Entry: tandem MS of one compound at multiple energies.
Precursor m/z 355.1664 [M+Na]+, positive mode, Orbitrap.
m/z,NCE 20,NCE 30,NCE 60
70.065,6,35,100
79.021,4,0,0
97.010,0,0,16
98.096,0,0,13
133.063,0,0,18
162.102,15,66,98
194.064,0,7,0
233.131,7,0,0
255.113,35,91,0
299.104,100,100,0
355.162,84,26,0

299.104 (C11H20N2NaO4S+) is most intense at low collision energy but is overtaken by 70.065 (C4H8N+) at high collision energy.
Formula: C15H28N2O4S
Smiles: CC(C)(C)OC(=O)N1CCC(CN(C)S(=O)(=O)C2CC2)CC1
